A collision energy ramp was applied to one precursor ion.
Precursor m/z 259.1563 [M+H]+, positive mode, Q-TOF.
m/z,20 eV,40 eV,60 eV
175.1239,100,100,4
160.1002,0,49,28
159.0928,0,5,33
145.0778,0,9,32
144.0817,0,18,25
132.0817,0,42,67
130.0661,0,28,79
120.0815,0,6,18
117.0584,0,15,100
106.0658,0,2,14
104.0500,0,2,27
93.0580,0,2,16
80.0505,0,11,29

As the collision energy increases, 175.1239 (C11H15N2+) gives way to 117.0584 (C8H7N+) as the dominant ion.
Which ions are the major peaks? 175.1239 C11H15N2+, 160.1002 C10H12N2+, 159.0928 C10H11N2+, 145.0778 C9H9N2+, 144.0817 C10H10N+, 132.0817 C9H10N+, 130.0661 C9H8N+, 120.0815 C8H10N+. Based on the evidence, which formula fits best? C14H18N4O. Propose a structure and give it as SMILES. Cc1nnc(CN2CCC(c3ccncc3)CC2)o1.
